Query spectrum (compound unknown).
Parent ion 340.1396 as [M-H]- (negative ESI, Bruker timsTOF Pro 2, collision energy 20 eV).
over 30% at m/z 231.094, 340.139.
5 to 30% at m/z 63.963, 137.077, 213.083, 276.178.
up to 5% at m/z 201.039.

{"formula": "C17H24FNO3S", "rdbe": "6", "smiles": "CC(C(=O)NCC1CCCCC1)S(=O)(=O)Cc1ccc(F)cc1"}
